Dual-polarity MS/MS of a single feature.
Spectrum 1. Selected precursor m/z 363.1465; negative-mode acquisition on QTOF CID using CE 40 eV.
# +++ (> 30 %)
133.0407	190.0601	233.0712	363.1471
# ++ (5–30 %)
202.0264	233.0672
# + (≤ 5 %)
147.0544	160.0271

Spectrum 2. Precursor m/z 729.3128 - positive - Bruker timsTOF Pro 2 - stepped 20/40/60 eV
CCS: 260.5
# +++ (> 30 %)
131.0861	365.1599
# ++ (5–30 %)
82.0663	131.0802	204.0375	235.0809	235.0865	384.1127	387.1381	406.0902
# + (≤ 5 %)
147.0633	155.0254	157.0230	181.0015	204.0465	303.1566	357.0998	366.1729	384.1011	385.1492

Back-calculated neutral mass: 364.1538 from 363.1465 as [M-H]-, 364.1528 from 729.3128 as [2M+H]+.
Formula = C20H20N4O3
Fragments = from the [2M+H]+ precursor, 365.1599 C20H21N4O3+, 235.0809 C10H11N4O3+, 131.0861 C10H11+, 82.0663 C5H8N+
Smiles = Cc1cc(C(=O)N(C)C2CCc3ccccc3C2)nc2nc(O)[nH]c(=O)c12
